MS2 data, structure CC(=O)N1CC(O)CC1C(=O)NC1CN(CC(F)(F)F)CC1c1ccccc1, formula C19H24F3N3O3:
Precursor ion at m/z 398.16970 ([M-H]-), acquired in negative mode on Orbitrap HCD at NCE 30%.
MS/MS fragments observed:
strong (>30%): 129.06636 [C5H9N2O2-] 171.07683 [C7H11N2O3-] 356.15848 [C17H21F3N3O2-]
medium (5-30%): 336.15207 [C17H20F2N3O2-] 338.14838 [C17H19F3N3O-] 398.16925 [C19H23F3N3O3-]
weak (<5%): 153.06602 [C7H9N2O2-] 154.05048 [C7H8NO3-] 318.14044 [C17H18F2N3O-]
